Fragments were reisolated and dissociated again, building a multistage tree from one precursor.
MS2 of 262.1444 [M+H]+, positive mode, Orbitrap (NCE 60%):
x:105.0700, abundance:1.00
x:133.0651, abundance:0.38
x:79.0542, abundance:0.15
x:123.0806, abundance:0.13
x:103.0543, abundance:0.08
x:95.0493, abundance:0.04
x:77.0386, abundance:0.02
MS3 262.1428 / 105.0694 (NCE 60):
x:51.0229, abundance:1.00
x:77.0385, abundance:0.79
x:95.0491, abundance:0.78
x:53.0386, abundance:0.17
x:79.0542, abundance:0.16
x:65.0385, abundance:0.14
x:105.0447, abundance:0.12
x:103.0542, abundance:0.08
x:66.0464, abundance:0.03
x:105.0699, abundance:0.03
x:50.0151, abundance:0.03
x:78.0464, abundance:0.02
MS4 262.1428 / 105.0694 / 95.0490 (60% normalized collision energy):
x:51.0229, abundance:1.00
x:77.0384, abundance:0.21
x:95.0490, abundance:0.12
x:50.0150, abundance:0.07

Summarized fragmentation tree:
C15H20NO3+, minus C7H11NO3 gives C8H9+
MolecularFormula: C15H19NO3
Report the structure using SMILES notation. Cc1cccc(C)c1C(=O)N1CCCC(C(=O)O)C1
